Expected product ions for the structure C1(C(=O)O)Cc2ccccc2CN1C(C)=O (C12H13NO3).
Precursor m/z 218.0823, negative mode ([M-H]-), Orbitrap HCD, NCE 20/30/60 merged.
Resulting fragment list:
41.0029 3 C2HO-
41.9981 7 CNO-
58.0293 7 C2H4NO-
105.0706 3 C8H9-
130.0658 13 C9H8N-
132.0814 3 C9H10N-
156.0813 9 C11H10N-
174.0919 23 C11H12NO-
176.0712 100 C10H10NO2-
218.0815 14 C12H12NO3-
